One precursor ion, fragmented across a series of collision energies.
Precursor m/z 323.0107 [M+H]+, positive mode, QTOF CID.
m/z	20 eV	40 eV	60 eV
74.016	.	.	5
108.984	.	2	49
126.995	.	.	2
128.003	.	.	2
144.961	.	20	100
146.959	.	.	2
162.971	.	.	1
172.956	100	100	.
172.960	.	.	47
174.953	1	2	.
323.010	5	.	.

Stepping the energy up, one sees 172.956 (C7H3Cl2O+) lose its lead to 144.961 (C6H3Cl2+).
What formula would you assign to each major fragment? 172.956 C7H3Cl2O+, 144.961 C6H3Cl2+, 108.984 C6H2Cl+
Identify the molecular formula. C13H8Cl2N4O2
SMILES: O=C(Nc1nnc(-c2ccoc2)[nH]1)c1ccc(Cl)cc1Cl
